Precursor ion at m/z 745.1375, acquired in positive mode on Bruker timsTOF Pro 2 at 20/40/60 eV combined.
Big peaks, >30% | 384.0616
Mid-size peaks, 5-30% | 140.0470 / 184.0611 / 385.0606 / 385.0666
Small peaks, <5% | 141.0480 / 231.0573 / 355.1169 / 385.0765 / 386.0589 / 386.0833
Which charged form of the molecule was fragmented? [2M+Na]+
Which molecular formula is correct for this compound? C16H15N3O5S
Any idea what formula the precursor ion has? C32H30N6NaO10S2+
Annotate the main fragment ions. 140.0470 C8H7NNa+
Rings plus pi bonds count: 11
What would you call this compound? (2S)-1-(4-methyl-3-nitrobenzenesulfonyl)-2,3-dihydro-1H-indole-2-carboxamide
Please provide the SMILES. Cc1ccc(S(=O)(=O)N2c3ccccc3CC2C(N)=O)cc1[N+](=O)[O-]
